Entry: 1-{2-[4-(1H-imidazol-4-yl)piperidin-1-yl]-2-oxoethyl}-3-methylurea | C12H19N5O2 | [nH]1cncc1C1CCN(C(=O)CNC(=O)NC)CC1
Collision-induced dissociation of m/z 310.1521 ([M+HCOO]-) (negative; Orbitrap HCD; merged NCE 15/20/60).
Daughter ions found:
264.1459 100
150.1032 73
113.0355 20
